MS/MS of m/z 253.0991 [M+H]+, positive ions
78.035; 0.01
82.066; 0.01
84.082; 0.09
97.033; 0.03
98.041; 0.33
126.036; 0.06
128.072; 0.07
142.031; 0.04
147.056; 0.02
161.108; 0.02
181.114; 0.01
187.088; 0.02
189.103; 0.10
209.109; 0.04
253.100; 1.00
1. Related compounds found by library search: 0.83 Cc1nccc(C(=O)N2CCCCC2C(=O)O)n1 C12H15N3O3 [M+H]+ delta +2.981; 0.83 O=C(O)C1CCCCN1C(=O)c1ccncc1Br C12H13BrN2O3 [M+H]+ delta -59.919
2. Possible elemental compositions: C7H17ClN6S (-2.3 ppm), C12H13FN2O3 (+3.2 ppm), C15H12N2O2 (+7.7 ppm); 18 CHNOPSFCl formulas within 10 ppm
3. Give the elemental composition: C12H13FN2O3
4. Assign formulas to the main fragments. 128.072 C6H10NO2+; 98.041 C5H5FN+; 84.082 C5H10N+
5. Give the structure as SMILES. c1nccc(C(=O)N2CCCCC2C(=O)O)c1F
6. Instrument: Bruker timsTOF Pro 2
7. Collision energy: stepped 20/40/60 eV
8. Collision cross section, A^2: 158.5
